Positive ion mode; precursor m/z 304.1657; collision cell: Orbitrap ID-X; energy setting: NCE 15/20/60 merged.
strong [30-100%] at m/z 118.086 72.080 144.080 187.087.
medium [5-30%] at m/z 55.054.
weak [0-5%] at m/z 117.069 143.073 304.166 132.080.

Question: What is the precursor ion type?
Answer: [M+H]+
Question: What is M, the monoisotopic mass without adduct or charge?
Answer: 303.1583
Question: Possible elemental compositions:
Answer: C16H21N3O3 (+0.4 ppm), C13H25ClF3NO (+2.5 ppm), C12H25F3NO2P (+3.0 ppm), C11H22ClN7O (+3.3 ppm), C13H22FN3O4 (-3.3 ppm); 11 CHNOPSFCl formulas within 5 ppm
Question: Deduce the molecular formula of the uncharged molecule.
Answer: C16H21N3O3
Question: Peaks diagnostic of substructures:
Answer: 72.080 = valine immonium
Question: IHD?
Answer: 8
Question: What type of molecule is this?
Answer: Carboxylic acids and derivatives
Question: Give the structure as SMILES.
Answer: CC(C)C(NC(=O)NCCc1c[nH]c2ccccc12)C(=O)O
